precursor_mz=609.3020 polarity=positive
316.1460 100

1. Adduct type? [2M+Na]+
2. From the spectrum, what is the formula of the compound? C15H23N3OS
3. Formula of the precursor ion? C30H46N6NaO2S2+
4. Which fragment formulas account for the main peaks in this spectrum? 316.1460 C15H23N3NaOS+
5. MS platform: Bruker timsTOF Pro 2
6. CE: 20/40/60 eV combined
7. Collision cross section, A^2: 242.7
